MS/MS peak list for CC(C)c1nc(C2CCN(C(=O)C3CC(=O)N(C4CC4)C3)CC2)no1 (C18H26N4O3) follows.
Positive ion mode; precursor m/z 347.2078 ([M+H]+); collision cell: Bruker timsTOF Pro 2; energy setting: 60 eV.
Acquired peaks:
# m/z (Th),Intensity,annotation
67.0545,109,C5H7+
70.0653,774,C4H8N+
79.0548,83,C6H7+
80.0498,153,C5H6N+
82.0651,406,C5H8N+
92.0499,194,C6H6N+
96.0811,156,C6H10N+
98.0726,85,
109.0283,790,C6H5O2+
109.0764,660,C6H9N2+
126.1028,999,C6H12N3+
196.1446,195,C10H18N3O+
Ion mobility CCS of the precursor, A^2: 188.8
